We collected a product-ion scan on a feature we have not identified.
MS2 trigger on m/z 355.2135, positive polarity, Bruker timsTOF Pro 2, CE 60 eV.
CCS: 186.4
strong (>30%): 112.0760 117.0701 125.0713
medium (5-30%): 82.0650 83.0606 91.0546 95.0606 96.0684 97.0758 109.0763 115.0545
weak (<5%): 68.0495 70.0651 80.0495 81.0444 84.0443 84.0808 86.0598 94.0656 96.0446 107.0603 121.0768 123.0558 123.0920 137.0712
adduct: [M+H]+
neutral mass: 354.2056
precursor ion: C20H27N4O2+
fragments: 125.0713 C6H9N2O+; 117.0701 C9H9+; 115.0545 C9H7+; 112.0760 C6H10NO+; 96.0684 C5H8N2+
formula: C20H26N4O2
rdbe: 10
groups: amide, tertiary amine, benzene ring, morpholine, imidazole
smiles: CN1CCOC(CNC(=O)C2(c3ccccc3)CC2)C1c1cncn1C
